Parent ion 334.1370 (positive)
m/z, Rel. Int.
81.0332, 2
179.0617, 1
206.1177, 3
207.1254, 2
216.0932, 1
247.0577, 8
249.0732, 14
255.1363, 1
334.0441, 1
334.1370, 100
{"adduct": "[M+H]+", "neutral_mass": "333.1300", "candidate_formulas": "C12H20F5N3S (-0.3 ppm), C20H19N3S (-0.7 ppm), C9H19ClF3N7O (+1.7 ppm), C10H25FN3O4PS (+2.9 ppm); 25 CHNOPSFCl formulas within 5 ppm", "formula": "C20H19N3S", "groups": "guanidine, benzene ring", "name": "N-(4,5-dihydro-1H-imidazol-2-yl)-N-[2-(1-naphthylsulfanyl)benzyl]amine", "smiles": "c1ccc(Sc2cccc3ccccc23)c(CNC2=NCCN2)c1", "instrument": "Orbitrap ID-X", "collision_energy": "NCE 20"}
